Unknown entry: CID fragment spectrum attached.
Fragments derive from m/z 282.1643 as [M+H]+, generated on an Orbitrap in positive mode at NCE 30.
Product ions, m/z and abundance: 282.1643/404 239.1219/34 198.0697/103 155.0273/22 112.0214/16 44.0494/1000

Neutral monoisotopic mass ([M+H]+): 282.1643 - 1.0073 = 281.1570 Da
At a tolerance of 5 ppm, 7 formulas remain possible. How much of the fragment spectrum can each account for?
C11H24FN3O2S -1.1 ppm, 88%
C9H18F3N7 -2.0 ppm, 85%
C14H23N3OS +3.0 ppm, 100%
C13H25ClFNO2 +4.4 ppm, 99%
Top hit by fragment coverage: C14H23N3OS [+3.0 ppm, RDBE 5]
Working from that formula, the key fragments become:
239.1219 C12H19N2OS+, loss of C2H5N
198.0697 C8H12N3OS+, loss of C6H12
44.0494 C2H6N+, loss of C12H18N2OS
Pieces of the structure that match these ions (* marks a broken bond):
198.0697 *Oc1nsnc1C1=CCCN(C)C1
The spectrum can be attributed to Xanomeline, C14H23N3OS, CN1CCC=C(c2nsnc2OCCCCCC)C1.
